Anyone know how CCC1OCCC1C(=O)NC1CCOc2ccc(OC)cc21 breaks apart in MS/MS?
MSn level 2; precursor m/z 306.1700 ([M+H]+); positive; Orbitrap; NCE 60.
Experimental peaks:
+++ (> 30 %): 163.075 [C10H11O2+] 135.080 [C9H11O+] 105.070 [C8H9+] 103.054 [C8H7+] | ++ (5–30 %): 148.052 [C9H8O2+] 131.049 [C9H7O+] 121.065 [C8H9O+] 120.057 [C8H8O+] 107.049 [C7H7O+] 95.049 [C6H7O+] 91.054 [C7H7+] 79.054 [C6H7+] 69.033 [C4H5O+] 55.018 [C3H3O+] | + (≤ 5 %): 145.065 [C10H9O+] 132.057 [C9H8O+]
